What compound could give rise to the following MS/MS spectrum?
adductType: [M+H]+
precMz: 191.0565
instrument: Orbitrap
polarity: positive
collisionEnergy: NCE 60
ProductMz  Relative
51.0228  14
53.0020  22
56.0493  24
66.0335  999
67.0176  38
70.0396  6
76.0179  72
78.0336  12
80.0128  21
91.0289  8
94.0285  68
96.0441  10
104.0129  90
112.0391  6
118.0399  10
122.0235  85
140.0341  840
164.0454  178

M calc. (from [M+H]+): 191.0565 - 1.0073 = 190.0492 Da
Filtering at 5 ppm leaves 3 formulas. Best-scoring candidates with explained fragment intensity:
C8H6N4O2 +0.8 ppm, 66%
C8H14OS2 +3.2 ppm, 3%
C5H10ClF3N2 +4.0 ppm, 0%
C8H14OS2 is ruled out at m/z 104.0129, a fragment that C8H6N4O2 explains as C6H2NO+.
The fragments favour C8H6N4O2 (+0.8 ppm; RDBE 8).
Fragment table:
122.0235 C6H4NO2+, loss of C2H3N3
104.0129 C6H2NO+, loss of C2H5N3O
94.0285 C5H4NO+, loss of C3H3N3O
76.0179 C5H2N+, loss of C3H5N3O2
Which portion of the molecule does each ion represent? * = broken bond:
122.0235 *c1cc(C(=O)O)ccn1
104.0129 *C(=O)c1ccnc(*)c1
76.0179 *c1ccnc(*)c1
The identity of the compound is c1cc(C(=O)O)cc(-n2cncn2)n1, formula C8H6N4O2.
